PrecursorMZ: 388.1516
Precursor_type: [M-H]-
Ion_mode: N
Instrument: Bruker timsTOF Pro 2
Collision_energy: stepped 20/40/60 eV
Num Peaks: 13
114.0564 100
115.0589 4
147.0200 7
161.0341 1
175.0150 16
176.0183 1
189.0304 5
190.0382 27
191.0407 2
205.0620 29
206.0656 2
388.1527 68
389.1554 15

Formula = C19H23N3O6
Groups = carboxylic acid, amide, methoxy, benzene ring, pyrrolidine, pyrimidine
Smiles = COc1cc2ncn(CCCC(=O)N3CCCC3C(=O)O)c(=O)c2cc1OC
